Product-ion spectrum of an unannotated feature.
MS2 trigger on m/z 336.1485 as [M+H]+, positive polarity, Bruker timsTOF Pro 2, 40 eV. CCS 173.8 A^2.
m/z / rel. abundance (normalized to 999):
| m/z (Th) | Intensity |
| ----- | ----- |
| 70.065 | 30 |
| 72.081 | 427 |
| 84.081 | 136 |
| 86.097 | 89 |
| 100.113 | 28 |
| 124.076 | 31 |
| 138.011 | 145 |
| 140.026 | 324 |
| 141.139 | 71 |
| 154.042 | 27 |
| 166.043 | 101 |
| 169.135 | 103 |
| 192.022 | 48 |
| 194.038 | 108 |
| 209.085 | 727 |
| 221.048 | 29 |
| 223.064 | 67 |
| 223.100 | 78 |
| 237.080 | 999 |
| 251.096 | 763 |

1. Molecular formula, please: C17H22ClN3O2
2. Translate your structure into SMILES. C1CC(N2CCCN(CC)C(=O)C2)C(=O)N1c1ccccc1Cl
3. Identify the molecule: 4-[1-(2-chlorophenyl)-2-oxopyrrolidin-3-yl]-1-ethyl-1,4-diazepan-2-one
